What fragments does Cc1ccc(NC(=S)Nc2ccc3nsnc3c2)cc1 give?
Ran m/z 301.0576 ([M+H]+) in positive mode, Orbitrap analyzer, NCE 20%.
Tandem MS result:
108.081 | 21 C7H10N+
150.037 | 13 C8H8NS+
152.028 | 100 C6H6N3S+
193.984 | 2 C7H4N3S2+
301.058 | 39 C14H13N4S2+
